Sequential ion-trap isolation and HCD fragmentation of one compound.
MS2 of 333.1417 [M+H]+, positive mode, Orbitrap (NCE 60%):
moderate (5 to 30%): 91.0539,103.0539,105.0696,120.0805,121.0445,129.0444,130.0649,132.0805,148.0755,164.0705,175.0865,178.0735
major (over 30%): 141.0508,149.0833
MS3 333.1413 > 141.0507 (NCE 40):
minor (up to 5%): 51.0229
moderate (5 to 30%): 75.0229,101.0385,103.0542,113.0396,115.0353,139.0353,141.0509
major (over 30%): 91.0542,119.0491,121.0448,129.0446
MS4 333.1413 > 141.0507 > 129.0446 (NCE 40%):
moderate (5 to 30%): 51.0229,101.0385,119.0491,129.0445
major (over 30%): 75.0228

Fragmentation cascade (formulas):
C18H19F2N2O2+ -(C10H12N2O2)-> C8H7F2+
Formula	C18H18F2N2O2
Smiles	O=C(NCCc1cccc(F)c1F)c1cc(=O)[nH]c2c1CCCC2
